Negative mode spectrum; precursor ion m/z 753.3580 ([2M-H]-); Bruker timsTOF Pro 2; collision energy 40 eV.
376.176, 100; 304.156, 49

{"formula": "C20H27NO6", "smiles": "O=C(O)CCN(C(=O)c1ccc(OCC2CCCO2)cc1)C1CCOCC1"}
